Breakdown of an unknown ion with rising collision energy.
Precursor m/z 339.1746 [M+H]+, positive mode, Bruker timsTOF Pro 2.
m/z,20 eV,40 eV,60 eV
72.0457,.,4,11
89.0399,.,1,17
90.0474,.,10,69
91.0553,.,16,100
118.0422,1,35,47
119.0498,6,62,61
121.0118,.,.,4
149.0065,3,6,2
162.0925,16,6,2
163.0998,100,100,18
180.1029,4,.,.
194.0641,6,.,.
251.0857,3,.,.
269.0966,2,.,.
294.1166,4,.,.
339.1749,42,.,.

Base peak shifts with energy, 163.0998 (C10H13NO+) first, then 91.0553 (C7H7+) at the top of the ramp.
- Main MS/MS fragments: 163.0998 C10H13NO+; 162.0925 C10H12NO+; 119.0498 C8H7O+; 118.0422 C8H6O+; 91.0553 C7H7+; 90.0474 C7H6+; 89.0399 C7H5+; 72.0457 C3H6NO+
- Which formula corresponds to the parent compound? C17H26N2O3S
- What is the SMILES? CCC(CC)NC(=O)CS(=O)Cc1cccc(C(=O)N(C)C)c1
